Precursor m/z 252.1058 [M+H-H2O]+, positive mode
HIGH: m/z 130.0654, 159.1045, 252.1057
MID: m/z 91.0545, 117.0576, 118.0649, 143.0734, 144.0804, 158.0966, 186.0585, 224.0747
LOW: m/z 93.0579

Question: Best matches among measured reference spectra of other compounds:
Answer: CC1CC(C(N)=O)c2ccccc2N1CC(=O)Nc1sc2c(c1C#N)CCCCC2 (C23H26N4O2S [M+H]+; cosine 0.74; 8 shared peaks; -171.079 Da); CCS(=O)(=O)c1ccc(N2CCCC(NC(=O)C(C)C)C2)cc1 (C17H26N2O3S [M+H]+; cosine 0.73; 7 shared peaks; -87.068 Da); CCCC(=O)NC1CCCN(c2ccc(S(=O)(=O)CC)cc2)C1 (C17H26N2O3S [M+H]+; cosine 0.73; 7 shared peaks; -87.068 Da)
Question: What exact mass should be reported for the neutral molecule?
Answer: 269.1086
Question: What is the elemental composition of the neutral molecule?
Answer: C13H19NO3S
Question: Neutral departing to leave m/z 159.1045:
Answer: C2H5O2S
Question: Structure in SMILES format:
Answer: CCS(=O)(=O)c1ccc(NC2CCCC2O)cc1
Question: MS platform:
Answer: Bruker timsTOF Pro 2
Question: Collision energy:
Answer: 20/40/60 eV combined
Question: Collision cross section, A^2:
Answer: 163.8
